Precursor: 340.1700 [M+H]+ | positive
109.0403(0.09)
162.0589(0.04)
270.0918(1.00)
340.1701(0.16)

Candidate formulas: C13H26FN3O4S (-0.2 ppm), C21H22FNO2 (-2.2 ppm), C16H25N3O3S (+3.1 ppm), C16H25F4NS (-4.9 ppm); 40 CHNOPSFCl formulas within 10 ppm. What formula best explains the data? C16H25N3O3S. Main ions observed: 270.0918 C11H16N3O3S+; 162.0589 C6H12NO2S+; 109.0403 C5H5N2O+. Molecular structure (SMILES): CCC(CC)n1nc(C)cc1C(=O)N1CC2CS(=O)(=O)CC2C1. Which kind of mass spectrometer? Bruker timsTOF Pro 2. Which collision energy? 20 eV. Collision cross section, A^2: 178.1.
